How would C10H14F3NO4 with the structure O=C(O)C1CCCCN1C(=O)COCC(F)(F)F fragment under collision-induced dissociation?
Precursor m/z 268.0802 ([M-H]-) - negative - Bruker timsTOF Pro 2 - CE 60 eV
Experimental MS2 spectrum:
68.9945 [100.0] <CF3-> / 78.9981 [12.2] / 99.0067 [5.9] <C2H2F3O-> / 124.0769 [8.7] <C7H10NO-> / 128.0717 [87.1] <C6H10NO2->
CCS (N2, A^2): 164.6
